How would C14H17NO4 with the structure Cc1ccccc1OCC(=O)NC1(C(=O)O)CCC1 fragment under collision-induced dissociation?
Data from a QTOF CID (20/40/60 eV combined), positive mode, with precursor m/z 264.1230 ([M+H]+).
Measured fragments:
STRONG (30-100%): [218.1190 190.1244 121.0655 91.0552 82.0657]
MEDIUM (5-30%): [98.0616 93.0716]
WEAK (0-5%): [162.0939]
